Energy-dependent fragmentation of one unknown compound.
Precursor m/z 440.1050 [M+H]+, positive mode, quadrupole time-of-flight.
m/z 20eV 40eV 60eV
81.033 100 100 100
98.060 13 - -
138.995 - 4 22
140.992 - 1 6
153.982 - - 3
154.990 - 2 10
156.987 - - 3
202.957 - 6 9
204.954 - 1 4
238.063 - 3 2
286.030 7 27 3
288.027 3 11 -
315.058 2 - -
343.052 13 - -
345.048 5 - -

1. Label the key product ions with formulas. 343.052 C14H16ClN2O4S+; 286.030 C12H13ClNO3S+; 138.995 C7H4ClO+; 98.060 C5H8NO+; 81.033 C5H5O+
2. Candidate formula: C19H22ClN3O5S
3. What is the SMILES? O=C(CNC(=O)c1cc(S(=O)(=O)N2CCCCC2)ccc1Cl)NCc1ccco1
